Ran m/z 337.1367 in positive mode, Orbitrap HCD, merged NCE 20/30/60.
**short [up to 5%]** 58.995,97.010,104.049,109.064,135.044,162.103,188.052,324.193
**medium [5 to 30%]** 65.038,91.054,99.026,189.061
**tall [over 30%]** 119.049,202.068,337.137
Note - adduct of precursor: [M+H]+
Neutral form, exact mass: 336.1296
Write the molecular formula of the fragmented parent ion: C20H21N2OS+
Which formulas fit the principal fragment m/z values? 202.068 C12H12NS+; 189.061 C11H11NS+; 119.049 C8H7O+; 91.054 C7H7+
Annotation, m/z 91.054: C7H7+
Which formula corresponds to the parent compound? C20H20N2OS
Groups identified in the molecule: amide, benzene ring, thiazole
Tentative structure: Cc1ccc(C(=O)NCCc2sc(-c3ccccc3)nc2C)cc1
Any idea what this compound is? 4-methyl-N-[2-(4-methyl-2-phenyl-1,3-thiazol-5-yl)ethyl]benzamide
